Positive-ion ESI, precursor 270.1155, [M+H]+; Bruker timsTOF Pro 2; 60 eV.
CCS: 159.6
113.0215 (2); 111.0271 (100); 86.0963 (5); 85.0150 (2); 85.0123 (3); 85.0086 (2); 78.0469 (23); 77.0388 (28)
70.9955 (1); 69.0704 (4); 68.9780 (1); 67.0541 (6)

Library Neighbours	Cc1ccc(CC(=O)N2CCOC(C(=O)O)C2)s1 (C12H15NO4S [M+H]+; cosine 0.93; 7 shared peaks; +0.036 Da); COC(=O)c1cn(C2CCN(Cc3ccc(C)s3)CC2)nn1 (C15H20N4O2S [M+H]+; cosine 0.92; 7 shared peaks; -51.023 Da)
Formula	C13H19NO3S
Precursor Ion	C13H20NO3S+
Fragments	111.0271 C6H7S+, 86.0963 C5H12N+, 85.0123 C4H5S+, 78.0469 C6H6+, 77.0388 C6H5+, 69.0704 C5H9+, 67.0541 C5H7+
Diagnostic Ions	86.0963 = leucine/isoleucine immonium
Smiles	CCC(C)C(NC(=O)Cc1ccc(C)s1)C(=O)O
